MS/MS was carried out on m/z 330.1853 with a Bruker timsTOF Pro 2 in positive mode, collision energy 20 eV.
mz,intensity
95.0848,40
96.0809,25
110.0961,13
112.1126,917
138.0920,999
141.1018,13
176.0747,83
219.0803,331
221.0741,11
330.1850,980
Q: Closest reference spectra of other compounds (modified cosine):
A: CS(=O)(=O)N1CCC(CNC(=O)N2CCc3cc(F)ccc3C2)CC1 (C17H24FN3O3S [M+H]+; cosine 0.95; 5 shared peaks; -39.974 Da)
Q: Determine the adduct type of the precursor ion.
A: [M+H]+
Q: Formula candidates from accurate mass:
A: C15H27N3O3S (+2.2 ppm), C13H29F2N3S2 (+2.8 ppm), C17H28ClNO3 (+6.8 ppm); 32 CHNOPSFCl formulas within 10 ppm
Q: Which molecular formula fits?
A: C15H27N3O3S
Q: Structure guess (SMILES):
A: C=CC1CCN(C(=O)NCC2CCN(S(C)(=O)=O)CC2)CC1
Q: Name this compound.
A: 4-ethenyl-N-[(1-methanesulfonylpiperidin-4-yl)methyl]piperidine-1-carboxamide
